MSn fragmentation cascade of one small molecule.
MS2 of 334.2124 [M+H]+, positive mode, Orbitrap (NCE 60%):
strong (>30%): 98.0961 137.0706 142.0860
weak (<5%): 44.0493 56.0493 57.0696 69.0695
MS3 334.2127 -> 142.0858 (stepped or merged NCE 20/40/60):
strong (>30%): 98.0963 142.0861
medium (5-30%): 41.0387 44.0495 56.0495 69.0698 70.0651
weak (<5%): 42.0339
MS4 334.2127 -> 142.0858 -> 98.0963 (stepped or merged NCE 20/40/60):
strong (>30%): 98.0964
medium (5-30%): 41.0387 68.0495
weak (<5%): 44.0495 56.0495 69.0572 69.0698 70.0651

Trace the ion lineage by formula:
C18H28N3O3+ -(C11H16N2O)-> C7H12NO2+ -(CO2)-> C6H12N+
Molecular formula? C18H27N3O3. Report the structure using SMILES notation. CC(C)(C)OC(=O)N1CCC(COc2cc3c(nn2)CCC3)CC1.
